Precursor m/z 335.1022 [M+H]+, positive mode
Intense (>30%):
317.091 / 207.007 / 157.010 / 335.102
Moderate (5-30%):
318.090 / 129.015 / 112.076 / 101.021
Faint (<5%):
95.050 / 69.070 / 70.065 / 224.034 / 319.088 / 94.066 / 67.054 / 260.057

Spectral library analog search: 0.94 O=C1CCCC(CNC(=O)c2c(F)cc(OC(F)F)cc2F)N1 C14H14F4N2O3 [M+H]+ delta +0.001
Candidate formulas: C11H16ClFN6O3 (-2.2 ppm), C14H14F4N2O3 (+2.6 ppm), C10H22O10S (+4.7 ppm); 93 CHNOPSFCl formulas within 10 ppm
Deduce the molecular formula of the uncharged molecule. C14H14F4N2O3
Parent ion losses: H2O (water) to 317.091
Annotation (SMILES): O=C1CCCC(CNC(=O)c2c(F)ccc(OC(F)F)c2F)N1
Instrument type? Bruker timsTOF Pro 2
Which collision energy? 20/40/60 eV combined
CCS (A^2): 173.8
